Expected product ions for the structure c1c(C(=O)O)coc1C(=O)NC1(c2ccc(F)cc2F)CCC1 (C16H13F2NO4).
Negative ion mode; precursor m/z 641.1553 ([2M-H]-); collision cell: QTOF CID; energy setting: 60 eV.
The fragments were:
92.0143; 6 | 162.0361; 10 | 163.0564; 61 | 200.0516; 100
228.0474; 38 | 248.0527; 6 | 256.0777; 7 | 276.0840; 16
Collision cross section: 256.9
